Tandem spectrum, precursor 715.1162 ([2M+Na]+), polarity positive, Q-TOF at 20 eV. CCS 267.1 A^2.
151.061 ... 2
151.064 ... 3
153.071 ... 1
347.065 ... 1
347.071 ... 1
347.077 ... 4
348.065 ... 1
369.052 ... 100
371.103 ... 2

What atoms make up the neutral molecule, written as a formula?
C16H14N2O5S
What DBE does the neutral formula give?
11
Functional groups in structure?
lactam; aniline nitrogen; sulfonamide; benzene ring
Elucidated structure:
O=C1Cc2cc(S(=O)(=O)Nc3ccc4c(c3)OCCO4)ccc2N1
